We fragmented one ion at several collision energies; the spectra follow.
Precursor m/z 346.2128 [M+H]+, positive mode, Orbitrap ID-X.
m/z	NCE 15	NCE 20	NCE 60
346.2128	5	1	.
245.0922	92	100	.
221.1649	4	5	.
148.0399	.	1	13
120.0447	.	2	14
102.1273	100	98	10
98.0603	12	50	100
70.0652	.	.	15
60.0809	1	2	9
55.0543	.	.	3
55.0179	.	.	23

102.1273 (C6H16N+) dominates at low energy and 98.0603 (C5H8NO+) at high energy.
1. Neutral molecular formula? C19H27N3O3
2. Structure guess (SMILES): CCCN(C(=O)c1ccccc1NC(=O)C1CCCC(=O)N1)C(C)C
